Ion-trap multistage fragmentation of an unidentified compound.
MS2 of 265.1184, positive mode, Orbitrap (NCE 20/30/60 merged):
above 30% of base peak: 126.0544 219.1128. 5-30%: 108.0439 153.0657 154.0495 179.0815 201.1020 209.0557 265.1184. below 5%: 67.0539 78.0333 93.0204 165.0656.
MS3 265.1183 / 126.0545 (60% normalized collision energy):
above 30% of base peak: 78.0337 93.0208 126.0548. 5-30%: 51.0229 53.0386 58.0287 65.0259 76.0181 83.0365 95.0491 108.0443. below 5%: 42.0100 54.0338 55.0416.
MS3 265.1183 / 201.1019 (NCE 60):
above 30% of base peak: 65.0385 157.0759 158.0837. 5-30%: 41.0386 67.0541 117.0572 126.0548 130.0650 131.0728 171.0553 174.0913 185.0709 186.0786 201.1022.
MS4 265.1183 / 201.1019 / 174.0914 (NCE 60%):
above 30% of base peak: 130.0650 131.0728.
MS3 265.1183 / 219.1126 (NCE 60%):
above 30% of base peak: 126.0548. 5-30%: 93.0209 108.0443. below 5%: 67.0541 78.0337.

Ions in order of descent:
C13H17N2O4+, minus C7H9NO2 gives C6H8NO2+
C13H17N2O4+, minus CH4O3 gives C12H13N2O+, minus CHN gives C11H12NO+
C13H17N2O4+, minus CH2O2 gives C12H15N2O2+
How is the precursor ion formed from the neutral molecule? [M+H]+. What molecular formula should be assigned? C13H16N2O4. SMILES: COc1ccnc(C(=O)NC(CC2CC2)C(=O)O)c1.
